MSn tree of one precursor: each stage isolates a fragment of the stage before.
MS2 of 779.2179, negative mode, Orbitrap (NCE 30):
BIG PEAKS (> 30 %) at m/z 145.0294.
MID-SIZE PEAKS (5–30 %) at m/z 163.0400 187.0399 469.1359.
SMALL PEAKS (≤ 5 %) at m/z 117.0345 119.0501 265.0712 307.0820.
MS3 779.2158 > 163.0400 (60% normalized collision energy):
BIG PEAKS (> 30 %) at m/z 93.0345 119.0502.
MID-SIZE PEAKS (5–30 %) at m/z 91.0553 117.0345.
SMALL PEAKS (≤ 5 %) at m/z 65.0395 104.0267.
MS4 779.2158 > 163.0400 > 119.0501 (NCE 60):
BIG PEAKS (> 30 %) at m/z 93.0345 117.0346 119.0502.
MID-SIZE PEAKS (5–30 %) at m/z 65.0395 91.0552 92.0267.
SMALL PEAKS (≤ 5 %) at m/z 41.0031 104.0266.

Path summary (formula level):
C39H39O17- -(C30H32O14)-> C9H7O3- -(CO2)-> C8H7O-
Note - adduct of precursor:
[M-H]-
Which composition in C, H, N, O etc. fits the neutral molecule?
C39H40O17
Assign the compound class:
Phenylpropanoids and polyketides > Cinnamic acids and derivatives > Hydroxycinnamic acids and derivatives
Give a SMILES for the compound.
O=C(C=Cc1ccc(O)cc1)OCC1OC(OC2(CO)OC(CO)C(OC(=O)C=Cc3ccc(O)cc3)C2O)C(OC(=O)C=Cc2ccc(O)cc2)C(O)C1O
Identified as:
Myricadenin A
